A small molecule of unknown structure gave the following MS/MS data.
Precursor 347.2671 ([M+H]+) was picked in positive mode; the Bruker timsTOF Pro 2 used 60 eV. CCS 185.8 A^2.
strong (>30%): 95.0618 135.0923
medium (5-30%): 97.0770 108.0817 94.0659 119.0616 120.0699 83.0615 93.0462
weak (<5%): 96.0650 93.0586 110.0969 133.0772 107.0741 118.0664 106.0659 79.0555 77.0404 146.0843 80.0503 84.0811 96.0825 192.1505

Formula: C17H30N8
Rdbe: 7
Smiles: CCCn1nnnc1CN(C)CC1CCCN(C)C1c1cnn(C)c1
